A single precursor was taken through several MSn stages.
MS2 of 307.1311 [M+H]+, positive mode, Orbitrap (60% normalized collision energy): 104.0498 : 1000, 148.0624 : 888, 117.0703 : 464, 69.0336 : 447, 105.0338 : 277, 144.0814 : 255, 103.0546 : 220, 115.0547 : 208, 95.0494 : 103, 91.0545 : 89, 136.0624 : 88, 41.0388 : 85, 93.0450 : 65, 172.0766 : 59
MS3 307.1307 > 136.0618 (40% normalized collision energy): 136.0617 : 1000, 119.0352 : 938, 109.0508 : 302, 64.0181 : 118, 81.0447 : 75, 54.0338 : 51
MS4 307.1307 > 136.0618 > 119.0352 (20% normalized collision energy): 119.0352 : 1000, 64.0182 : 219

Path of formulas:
C16H15N6O+ -(C11H9NO)-> C5H6N5+ -(H3N)-> C5H3N4+
FORMULA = C16H14N6O
SMILES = c1ccc(-c2nc(CCNc3ncnc4[nH]ncc34)co2)cc1
